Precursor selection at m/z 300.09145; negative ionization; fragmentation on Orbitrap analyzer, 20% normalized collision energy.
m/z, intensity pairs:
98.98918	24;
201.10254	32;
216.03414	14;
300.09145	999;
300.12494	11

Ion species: [M-H]-
Uncharged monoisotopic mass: 301.0997
Which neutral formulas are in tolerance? C13H19NO5S (+1.1 ppm), C11H21F2NO2S2 (+1.8 ppm), C14H15N5OS (-3.3 ppm); 17 CHNOPSFCl formulas within 5 ppm
Which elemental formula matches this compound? C14H15N5OS
Structure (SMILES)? CC(C)CC(=O)Nc1cccc(-c2nn3cnnc3s2)c1
